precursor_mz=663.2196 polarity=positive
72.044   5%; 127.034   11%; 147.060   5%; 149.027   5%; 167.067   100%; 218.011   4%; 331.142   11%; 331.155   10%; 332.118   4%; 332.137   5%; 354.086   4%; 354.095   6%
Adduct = [2M+H]+
Formula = C15H19F2NO3S
Groups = amide; sulfone; benzene ring; aryl fluoride
Smiles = CCCS(=O)(=O)CC(=O)NC(c1cc(F)ccc1F)C1CC1
Instrument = Bruker timsTOF Pro 2
Collision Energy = 20/40/60 eV combined
